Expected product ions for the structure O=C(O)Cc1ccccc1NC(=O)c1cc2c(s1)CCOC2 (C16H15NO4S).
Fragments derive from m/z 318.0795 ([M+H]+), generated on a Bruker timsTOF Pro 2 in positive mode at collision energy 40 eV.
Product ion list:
167.0169 991 C8H7O2S+
137.0064 999 C7H5OS+
134.0611 71 C8H8NO+
109.0112 107 C6H5S+
Collision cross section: 173.0
